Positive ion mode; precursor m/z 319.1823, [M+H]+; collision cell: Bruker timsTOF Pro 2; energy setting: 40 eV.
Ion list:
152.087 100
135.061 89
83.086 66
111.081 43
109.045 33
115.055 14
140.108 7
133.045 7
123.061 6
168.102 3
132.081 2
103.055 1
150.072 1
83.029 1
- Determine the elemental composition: C18H23FN2O2
- 2D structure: c1cc(F)ccc1C1CC1NC(=O)CNC(=O)CC1CCCC1
